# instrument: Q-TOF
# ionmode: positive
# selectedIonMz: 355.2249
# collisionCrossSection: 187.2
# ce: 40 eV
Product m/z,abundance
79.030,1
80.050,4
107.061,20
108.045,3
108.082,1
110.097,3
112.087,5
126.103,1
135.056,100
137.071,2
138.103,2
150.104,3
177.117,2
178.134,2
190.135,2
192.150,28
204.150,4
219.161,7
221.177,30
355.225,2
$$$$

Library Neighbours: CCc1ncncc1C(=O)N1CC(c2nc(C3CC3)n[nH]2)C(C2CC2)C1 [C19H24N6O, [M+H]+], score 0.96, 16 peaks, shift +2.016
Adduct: [M+H]+
Candidate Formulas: C19H26N6O (+2.3 ppm), C18H36ClFOS (+4.7 ppm), C16H30N6OS (-7.2 ppm), C19H31FN2OS (+9.9 ppm); 34 CHNOPSFCl formulas within 10 ppm
Formula: C19H26N6O
Precursor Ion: C19H27N6O+
Smiles: CCc1ncncc1C(=O)N1CC(c2nc(C(C)C)n[nH]2)C(C2CC2)C1
Name: 5-[(3R,4R)-3-cyclopropyl-4-[3-(propan-2-yl)-1H-1,2,4-triazol-5-yl]pyrrolidine-1-carbonyl]-4-ethylpyrimidine
